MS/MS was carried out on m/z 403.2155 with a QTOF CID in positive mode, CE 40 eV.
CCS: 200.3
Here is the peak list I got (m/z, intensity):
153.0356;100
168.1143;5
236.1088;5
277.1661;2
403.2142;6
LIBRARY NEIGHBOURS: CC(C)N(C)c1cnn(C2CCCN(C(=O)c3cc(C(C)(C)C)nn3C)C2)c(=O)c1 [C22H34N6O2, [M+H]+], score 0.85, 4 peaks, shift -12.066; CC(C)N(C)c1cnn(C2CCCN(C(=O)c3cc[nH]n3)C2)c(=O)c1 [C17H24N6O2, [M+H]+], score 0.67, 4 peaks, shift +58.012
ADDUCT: [M+H]+
CANDIDATE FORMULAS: C16H30F4N4OS (+1.4 ppm), C12H30N6O9 (+2.0 ppm), C21H27FN4O3 (+3.7 ppm), C11H25F3N10O3 (+4.7 ppm), C17H36ClFN2O3S (-9.2 ppm); 90 CHNOPSFCl formulas within 10 ppm
FORMULA: C21H27FN4O3
SMILES: COc1ccc(C(=O)N2CCCC(n3ncc(N(C)C(C)C)cc3=O)C2)c(F)c1
NAME: 2-[1-(2-fluoro-4-methoxybenzoyl)piperidin-3-yl]-5-[methyl(propan-2-yl)amino]-2,3-dihydropyridazin-3-one
